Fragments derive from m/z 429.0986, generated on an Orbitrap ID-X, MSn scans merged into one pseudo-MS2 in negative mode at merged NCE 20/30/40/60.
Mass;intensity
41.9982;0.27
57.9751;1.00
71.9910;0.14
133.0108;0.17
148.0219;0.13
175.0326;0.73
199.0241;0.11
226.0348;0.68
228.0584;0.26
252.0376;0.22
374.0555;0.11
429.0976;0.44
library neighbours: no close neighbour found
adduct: [M-H]-
candidate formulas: C17H26Cl2F2N2O2S (-0.3 ppm), C16H12F2N10O3 (-0.7 ppm), C12H19N10O4PS (+2.3 ppm), C21H17F3N4OS (-3.8 ppm); 144 CHNOPSFCl formulas within 5 ppm
formula: C21H17F3N4OS
precursor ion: C21H16F3N4OS-
fragments: 41.9982 CNO-
groups: amide; benzene ring; imidazole; trifluoromethyl
name: N-({2-ETHYL-6-PHENYLIMIDAZO[2,1-B][1,3,4]THIADIAZOL-5-YL}METHYL)-4-(TRIFLUOROMETHYL)BENZAMIDE
smiles: CCc1nn2c(CNC(=O)c3ccc(C(F)(F)F)cc3)c(-c3ccccc3)nc2s1
